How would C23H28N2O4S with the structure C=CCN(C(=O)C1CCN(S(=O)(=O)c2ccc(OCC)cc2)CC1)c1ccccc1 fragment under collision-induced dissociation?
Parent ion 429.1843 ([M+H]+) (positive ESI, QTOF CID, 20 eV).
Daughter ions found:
134.097 / 52; 185.027 / 128; 214.054 / 77; 268.101 / 708; 296.096 / 999; 429.186 / 371
CCS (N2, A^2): 202.2
